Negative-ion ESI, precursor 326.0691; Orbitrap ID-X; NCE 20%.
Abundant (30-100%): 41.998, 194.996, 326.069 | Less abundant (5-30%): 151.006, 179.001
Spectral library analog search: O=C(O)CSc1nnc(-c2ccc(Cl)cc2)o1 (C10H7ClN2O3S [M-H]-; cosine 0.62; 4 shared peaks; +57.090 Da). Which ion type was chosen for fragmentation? [M-H]-. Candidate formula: C17H14ClN3O2. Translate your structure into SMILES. Cc1ccc(-c2nonc2NC(=O)c2cccc(Cl)c2)cc1C.
